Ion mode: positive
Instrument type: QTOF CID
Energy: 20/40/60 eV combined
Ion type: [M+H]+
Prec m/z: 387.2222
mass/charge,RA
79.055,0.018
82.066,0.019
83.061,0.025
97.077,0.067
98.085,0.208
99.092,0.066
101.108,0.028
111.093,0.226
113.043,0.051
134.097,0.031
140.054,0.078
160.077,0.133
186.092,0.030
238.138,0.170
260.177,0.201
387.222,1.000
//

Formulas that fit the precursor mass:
C21H30N4OS (+2.3 ppm), C20H35ClN2OS (-2.4 ppm), C20H29F3N2O2 (-8.3 ppm), C17H32F2O7 (+8.6 ppm), C11H25F3N10O2 (+9.1 ppm); 60 CHNOPSFCl formulas within 10 ppm
Molecular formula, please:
C21H30N4OS
Determine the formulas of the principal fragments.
260.177 C15H22N3O+; 238.138 C12H20N3S+; 160.077 C10H10NO+; 111.093 C6H11N2+; 98.085 C5H10N2+
What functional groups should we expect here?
amide, tertiary amine, benzene ring, piperazine, thiazole
Structure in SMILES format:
Cc1cccc(NC(=O)CN2CCN(Cc3ncc(C(C)C)s3)CC2)c1C
